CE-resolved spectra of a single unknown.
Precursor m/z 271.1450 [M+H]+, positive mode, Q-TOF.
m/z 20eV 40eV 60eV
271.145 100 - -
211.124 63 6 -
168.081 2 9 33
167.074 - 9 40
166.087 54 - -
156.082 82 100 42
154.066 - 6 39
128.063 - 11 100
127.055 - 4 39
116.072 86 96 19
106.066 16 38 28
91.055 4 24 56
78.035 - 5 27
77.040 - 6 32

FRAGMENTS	211.124 C14H15N2+, 168.081 C12H10N+, 167.074 C12H9N+, 166.087 C9H12NO2+, 156.082 C11H10N+, 154.066 C11H8N+, 116.072 C5H10NO2+, 106.066 C7H8N+
FORMULA	C16H18N2O2
NAME	2-methoxy-1-{1-phenyl-1H,2H,3H,4H-pyrrolo[1,2-a]pyrazin-2-yl}ethan-1-one
SMILES	COCC(=O)N1CCn2cccc2C1c1ccccc1
